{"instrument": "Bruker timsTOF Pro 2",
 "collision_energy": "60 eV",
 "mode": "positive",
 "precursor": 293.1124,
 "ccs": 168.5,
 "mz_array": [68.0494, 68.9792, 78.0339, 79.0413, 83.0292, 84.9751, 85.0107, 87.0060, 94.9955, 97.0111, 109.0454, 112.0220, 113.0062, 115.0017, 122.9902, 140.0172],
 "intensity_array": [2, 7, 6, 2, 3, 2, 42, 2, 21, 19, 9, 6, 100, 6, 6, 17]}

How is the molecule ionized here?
[M+H]+
neutral_monoisotopic_mass:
292.1046
Any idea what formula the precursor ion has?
C15H18FN2OS+
Assigned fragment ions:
140.0172 C6H6NOS+; 113.0062 C5H5OS+; 97.0111 C5H5S+; 94.9955 C5H3S+; 85.0107 C4H5S+
Which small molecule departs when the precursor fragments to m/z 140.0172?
C9H12FN
What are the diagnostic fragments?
109.0454 = fluorobenzyl
Anyone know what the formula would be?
C15H17FN2OS
RDB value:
8
Structural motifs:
amide, tertiary amine, benzene ring, thiophene, aryl fluoride
What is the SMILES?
c1c(F)cccc1CN(CC)Cc1cc(C(N)=O)cs1
